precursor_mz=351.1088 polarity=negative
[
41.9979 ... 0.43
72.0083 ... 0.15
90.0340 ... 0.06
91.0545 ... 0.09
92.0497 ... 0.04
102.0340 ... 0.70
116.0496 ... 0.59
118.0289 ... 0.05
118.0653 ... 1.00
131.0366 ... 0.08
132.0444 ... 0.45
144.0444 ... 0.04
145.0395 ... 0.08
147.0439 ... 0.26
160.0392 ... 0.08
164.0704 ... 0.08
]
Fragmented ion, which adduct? [M-H]-. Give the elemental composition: C18H16N4O4. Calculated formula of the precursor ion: C18H15N4O4-. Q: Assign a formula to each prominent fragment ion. 145.0395 C8H5N2O-; 144.0444 C9H6NO-; 118.0653 C8H8N-; 116.0496 C8H6N-; 91.0545 C7H7-; 72.0083 C2H2NO2-; 41.9979 CNO-. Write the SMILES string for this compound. O=C(Cn1nnc2ccccc2c1=O)NC(Cc1ccccc1)C(=O)O. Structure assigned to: (2S)-2-[[2-(4-oxo-1,2,3-benzotriazin-3-yl)acetyl]amino]-3-phenylpropanoic acid. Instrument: Orbitrap ID-X. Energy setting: NCE 60.
